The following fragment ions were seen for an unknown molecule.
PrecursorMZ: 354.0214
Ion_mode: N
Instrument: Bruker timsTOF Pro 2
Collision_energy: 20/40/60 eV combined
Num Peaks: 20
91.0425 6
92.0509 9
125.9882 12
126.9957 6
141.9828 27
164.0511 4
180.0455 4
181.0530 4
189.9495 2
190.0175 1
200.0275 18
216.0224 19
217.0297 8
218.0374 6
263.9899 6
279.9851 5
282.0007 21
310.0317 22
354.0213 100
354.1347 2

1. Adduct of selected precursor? [M-H]-
2. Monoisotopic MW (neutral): 355.0281
3. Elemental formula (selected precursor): C15H13ClNO5S-
4. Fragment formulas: 310.0317 C14H13ClNO3S-; 282.0007 C12H9ClNO3S-; 92.0509 C6H6N-
5. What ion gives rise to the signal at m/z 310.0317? C14H13ClNO3S-
6. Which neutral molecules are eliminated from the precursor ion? CO2 (carbon dioxide) to 310.0317
7. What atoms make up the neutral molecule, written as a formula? C15H14ClNO5S
8. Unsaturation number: 9
9. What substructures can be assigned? carboxylic acid; aniline nitrogen; sulfonamide; benzene ring; aryl chloride
10. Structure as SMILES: CCOc1ccc(Cl)cc1S(=O)(=O)Nc1ccccc1C(=O)O
11. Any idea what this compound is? 2-(5-chloro-2-ethoxybenzenesulfonamido)benzoic acid
